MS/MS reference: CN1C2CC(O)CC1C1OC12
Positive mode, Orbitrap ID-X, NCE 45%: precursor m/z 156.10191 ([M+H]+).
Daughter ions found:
+++ [>30%]	42.03366 [C2H4N+] / 84.08048 [C5H10N+] / 156.10185 [C8H14NO2+]
++ [5-30%]	44.04930 [C2H6N+] / 55.05399 [C4H7+] / 67.05394 [C5H7+] / 73.02809 / 74.05974 / 83.04883 [C5H7O+] / 97.05196 [C5H7NO+] / 98.05979 [C5H8NO+]
